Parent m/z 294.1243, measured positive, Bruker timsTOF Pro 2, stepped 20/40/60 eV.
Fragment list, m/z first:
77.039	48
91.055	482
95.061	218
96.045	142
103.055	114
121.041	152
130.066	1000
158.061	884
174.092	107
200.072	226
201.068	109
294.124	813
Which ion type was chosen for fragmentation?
[M+H]+
Formulas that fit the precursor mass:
C17H15N3O2 (+2.0 ppm), C16H20ClNO2 (-4.2 ppm), C9H20ClN7S (-6.5 ppm), C14H19N3O2S (-9.5 ppm); 27 CHNOPSFCl formulas within 10 ppm
Composition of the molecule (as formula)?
C17H15N3O2
Tentative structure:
Cc1ccccc1-c1noc(C)c1C(=O)Nc1ccncc1
